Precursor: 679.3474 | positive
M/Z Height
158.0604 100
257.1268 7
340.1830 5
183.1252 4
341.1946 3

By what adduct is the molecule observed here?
[2M+H]+
So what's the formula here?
C18H21N5O2
SMILES:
COC1CC(c2nncn2C)N(C(=O)c2cc3ccc(C)cc3[nH]2)C1
Instrument:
Bruker timsTOF Pro 2
Energy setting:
60 eV
Collision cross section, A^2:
248.0
